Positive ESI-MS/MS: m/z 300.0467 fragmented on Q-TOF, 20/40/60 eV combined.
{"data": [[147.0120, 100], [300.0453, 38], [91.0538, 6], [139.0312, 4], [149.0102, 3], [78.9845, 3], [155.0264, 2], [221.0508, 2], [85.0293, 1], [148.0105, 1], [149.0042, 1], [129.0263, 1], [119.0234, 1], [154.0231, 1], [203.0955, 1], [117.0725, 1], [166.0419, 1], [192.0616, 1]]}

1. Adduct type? [M+H]+
2. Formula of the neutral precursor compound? C13H14ClNO3S
3. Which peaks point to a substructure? 91.0538 = benzyl/tropylium
4. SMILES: CS(=O)(=O)C1(C(=O)N2Cc3ccc(Cl)cc3C2)CC1
5. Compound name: 5-chloro-2-(1-methanesulfonylcyclopropanecarbonyl)-2,3-dihydro-1H-isoindole
